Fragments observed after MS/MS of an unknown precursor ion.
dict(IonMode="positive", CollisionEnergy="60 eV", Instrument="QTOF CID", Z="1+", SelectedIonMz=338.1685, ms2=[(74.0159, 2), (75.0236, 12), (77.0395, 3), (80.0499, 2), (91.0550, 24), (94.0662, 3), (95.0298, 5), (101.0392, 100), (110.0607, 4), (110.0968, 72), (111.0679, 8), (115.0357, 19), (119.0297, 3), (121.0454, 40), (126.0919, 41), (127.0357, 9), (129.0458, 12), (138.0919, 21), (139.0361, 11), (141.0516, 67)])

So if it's [M+H]+, the molecule itself is 338.1685 - 1.0073 = 337.1612 Da.
Exam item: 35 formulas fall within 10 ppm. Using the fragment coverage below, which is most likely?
C12H19N9O3 +0.4 ppm, 99%
C17H21F2N3O2 +3.1 ppm, 100%
C17H24FN3OS -3.5 ppm, 98%
C16H23N3O5 -7.6 ppm, 86%
With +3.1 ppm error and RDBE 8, C17H21F2N3O2 fits the fragments better than the alternatives.
Sub-formulas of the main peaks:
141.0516 C8H7F2+, loss of C9H15N3O2
139.0361 C8H5F2+, loss of C9H17N3O2
138.0919 C8H12NO+, loss of C9H10F2N2O
127.0357 C7H5F2+, loss of C10H17N3O2
126.0919 C7H12NO+, loss of C10H10F2N2O
115.0357 C6H5F2+, loss of C11H17N3O2
111.0679 C6H9NO+, loss of C11H13F2N2O
110.0968 C7H12N+, loss of C10H10F2N2O2
These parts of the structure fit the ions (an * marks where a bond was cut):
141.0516 *C(C)c1cccc(F)c1F
139.0361 *C(C)c1cccc(F)c1F
138.0919 *Cc1nc(C(C)(C)C)co1
127.0357 *C(*)c1cccc(F)c1F
Verdict: C(NC(=O)NC(C)c1cccc(F)c1F)c1nc(C(C)(C)C)co1 (formula C17H21F2N3O2).
